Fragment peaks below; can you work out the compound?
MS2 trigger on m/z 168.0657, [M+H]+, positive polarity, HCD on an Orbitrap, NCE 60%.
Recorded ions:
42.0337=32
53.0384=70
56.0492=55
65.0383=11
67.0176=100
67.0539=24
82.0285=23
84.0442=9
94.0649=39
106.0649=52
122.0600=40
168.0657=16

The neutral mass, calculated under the [M+H]+ assumption, is 168.0657 - 1.0073 = 167.0584 Da.
Got 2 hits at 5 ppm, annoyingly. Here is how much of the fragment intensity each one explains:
C8H9NO3 +1.1 ppm, 100%
C6H11F2NS +2.4 ppm, 40%
Anyone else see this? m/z 106.0649 fits C7H8N+ from C8H9NO3 but nothing from C6H11F2NS.
The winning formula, C8H9NO3, shows a +1.1 ppm deviation and RDBE 5.
Can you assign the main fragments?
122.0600 C7H8NO+, loss of formic acid (or H2O + CO) (CH2O2)
106.0649 C7H8N+, loss of CH2O3
94.0649 C6H8N+, loss of C2H2O3
Give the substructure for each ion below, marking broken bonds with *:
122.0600 *c1cn(C)c(C)cc1=O
Solution: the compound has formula C8H9NO3 and SMILES Cc1cc(=O)c(C(=O)O)cn1C.
